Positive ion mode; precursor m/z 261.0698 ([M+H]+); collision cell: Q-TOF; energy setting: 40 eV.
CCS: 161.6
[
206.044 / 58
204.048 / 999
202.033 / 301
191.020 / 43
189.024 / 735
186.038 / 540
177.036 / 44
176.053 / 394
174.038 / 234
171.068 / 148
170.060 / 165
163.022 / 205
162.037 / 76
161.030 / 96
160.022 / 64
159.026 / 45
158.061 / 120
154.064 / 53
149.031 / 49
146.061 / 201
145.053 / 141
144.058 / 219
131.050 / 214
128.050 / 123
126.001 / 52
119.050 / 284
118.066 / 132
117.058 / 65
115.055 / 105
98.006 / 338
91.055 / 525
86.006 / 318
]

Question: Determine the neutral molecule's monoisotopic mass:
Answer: 260.0619
Question: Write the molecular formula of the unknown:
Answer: C13H12N2O2S
Question: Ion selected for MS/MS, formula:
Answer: C13H13N2O2S+
Question: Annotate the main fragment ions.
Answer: 204.048 C11H10NOS+, 186.038 C11H8NS+, 91.055 C7H7+
Question: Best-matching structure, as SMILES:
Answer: CNC(=O)c1cnc(C=Cc2ccc(O)cc2)s1
